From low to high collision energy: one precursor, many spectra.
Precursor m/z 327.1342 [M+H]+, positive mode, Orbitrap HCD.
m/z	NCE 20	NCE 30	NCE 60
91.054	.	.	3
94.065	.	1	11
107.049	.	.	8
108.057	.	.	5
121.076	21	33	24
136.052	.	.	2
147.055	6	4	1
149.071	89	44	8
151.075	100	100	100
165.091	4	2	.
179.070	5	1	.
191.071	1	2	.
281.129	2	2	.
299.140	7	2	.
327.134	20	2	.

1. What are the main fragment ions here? 151.075 C9H11O2+, 149.071 C8H9N2O+, 121.076 C7H9N2+, 94.065 C6H8N+
2. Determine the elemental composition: C18H18N2O4
3. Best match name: 4-(2-(3,4-dimethoxyphenyl)acetyl)-3,4-dihydroquinoxalin-2(1H)-one
4. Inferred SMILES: COc1ccc(CC(=O)N2CC(=O)Nc3ccccc32)cc1OC
